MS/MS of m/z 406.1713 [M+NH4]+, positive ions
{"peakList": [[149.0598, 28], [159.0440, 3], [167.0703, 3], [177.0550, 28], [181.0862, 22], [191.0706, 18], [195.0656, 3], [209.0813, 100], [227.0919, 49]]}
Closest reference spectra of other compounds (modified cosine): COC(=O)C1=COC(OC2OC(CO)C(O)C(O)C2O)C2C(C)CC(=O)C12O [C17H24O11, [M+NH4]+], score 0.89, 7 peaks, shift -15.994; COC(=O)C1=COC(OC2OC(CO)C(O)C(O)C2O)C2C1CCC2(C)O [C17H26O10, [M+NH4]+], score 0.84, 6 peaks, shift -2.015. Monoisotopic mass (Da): 388.1369. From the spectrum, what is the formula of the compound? C17H24O10. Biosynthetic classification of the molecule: Terpenoids > Monoterpenoids > Iridoids monoterpenoids. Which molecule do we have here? Geniposide. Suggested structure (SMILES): OCC1=CCC2C(C(=O)OC)=COC(OC3OC(CO)C(O)C(O)C3O)C12. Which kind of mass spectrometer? Orbitrap ID-X. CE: 20% (normalized).
